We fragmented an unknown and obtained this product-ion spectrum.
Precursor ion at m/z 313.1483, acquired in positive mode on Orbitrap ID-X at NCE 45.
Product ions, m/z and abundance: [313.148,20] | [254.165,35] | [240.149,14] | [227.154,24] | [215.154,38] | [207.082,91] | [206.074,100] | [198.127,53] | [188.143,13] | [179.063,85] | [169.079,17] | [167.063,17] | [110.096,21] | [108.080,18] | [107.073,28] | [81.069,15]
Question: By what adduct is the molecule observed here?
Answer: [M+H]+
Question: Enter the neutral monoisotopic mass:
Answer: 312.1409
Question: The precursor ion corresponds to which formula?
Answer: C17H21N4S+
Question: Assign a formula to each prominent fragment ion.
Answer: 207.082 C10H13N3S+; 206.074 C10H12N3S+; 179.063 C9H11N2S+
Question: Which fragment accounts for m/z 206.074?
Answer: C10H12N3S+
Question: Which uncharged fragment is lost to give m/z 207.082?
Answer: C7H8N
Question: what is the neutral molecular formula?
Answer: C17H20N4S
Question: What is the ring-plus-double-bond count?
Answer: 10
Question: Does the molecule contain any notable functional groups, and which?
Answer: aniline nitrogen, nitrile, benzene ring
Question: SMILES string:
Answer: Cc1cccc(NC2=NC(=S)N(CC#N)C23CCCCC3)c1
